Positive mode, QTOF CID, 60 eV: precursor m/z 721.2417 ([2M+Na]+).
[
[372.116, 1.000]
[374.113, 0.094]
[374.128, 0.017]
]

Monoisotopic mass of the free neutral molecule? 349.1260
Empirical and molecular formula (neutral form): C17H20FN3O2S
